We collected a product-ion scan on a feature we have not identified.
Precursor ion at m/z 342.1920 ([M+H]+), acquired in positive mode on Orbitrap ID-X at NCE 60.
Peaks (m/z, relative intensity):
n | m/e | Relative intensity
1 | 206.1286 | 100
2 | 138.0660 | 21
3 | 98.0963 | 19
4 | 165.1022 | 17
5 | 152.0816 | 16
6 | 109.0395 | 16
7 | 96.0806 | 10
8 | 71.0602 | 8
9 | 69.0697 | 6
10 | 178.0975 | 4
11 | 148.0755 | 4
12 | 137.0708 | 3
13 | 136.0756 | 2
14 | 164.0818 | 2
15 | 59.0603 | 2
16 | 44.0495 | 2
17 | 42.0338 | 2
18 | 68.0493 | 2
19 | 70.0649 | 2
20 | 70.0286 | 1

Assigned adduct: [M+H]+. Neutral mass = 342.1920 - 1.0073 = 341.1847 Da.
Formula: C18H23N5O2, -1.3 ppm, RDBE 10 (one of 16 candidates at 5 ppm).
Fragment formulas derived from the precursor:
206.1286 C11H16N3O+, loss of C7H8N2O
165.1022 C9H13N2O+, loss of C9H11N3O
152.0816 C7H10N3O+, loss of C11H14N2O
138.0660 C6H8N3O+, loss of C12H16N2O
98.0963 C6H12N+, loss of C12H12N4O2
Cleaved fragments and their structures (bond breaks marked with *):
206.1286 *CC1CCN(c2cc(=O)n(C)cn2)CC1
165.1022 *C(*)COc1cc(C2CC2)ncn1
98.0963 *CC1CCN(*)CC1
In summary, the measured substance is Cn1cnc(N2CCC(COc3cc(C4CC4)ncn3)CC2)cc1=O, of composition C18H23N5O2.
